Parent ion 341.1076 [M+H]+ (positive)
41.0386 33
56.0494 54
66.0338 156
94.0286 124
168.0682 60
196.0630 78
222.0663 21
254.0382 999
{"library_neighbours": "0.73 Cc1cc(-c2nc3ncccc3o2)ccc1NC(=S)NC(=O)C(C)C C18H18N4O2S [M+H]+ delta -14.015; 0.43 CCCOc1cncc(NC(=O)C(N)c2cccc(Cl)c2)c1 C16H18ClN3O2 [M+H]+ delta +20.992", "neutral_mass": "340.0994", "formula": "C17H16N4O2S", "smiles": "c1ccc(-c2nc3ncccc3o2)cc1NC(=S)NC(=O)CCC", "instrument": "Orbitrap ID-X, MSn scans merged into one pseudo-MS2", "collision_energy": "merged NCE 20/30/40/60"}
